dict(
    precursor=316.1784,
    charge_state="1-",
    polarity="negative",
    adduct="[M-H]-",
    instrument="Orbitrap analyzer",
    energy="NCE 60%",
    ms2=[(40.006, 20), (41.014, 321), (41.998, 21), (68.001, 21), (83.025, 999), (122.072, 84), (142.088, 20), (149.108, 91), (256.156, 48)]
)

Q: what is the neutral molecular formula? C16H23N5O2. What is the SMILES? Cc1nc(C(C)(C)NC(=O)c2cc(C3CCCCC3)[nH]n2)no1. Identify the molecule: 3-cyclohexyl-N-[2-(5-methyl-1,2,4-oxadiazol-3-yl)propan-2-yl]-1H-pyrazole-5-carboxamide.
